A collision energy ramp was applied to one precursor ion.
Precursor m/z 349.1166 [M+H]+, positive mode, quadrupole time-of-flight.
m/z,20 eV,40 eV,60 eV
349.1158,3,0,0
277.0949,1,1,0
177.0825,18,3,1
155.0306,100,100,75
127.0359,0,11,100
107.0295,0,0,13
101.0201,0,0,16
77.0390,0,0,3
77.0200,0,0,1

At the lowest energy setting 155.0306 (C8H5F2O+) is the base peak; at the highest, 127.0359 (C7H5F2+) is.
What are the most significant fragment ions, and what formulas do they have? 177.0825 C10H10FN2+, 155.0306 C8H5F2O+, 127.0359 C7H5F2+, 107.0295 C7H4F+. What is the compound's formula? C18H15F3N2O2. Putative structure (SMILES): Cc1cc(C(=O)N2CCC(=O)N(C)c3cc(F)ccc32)c(F)cc1F.
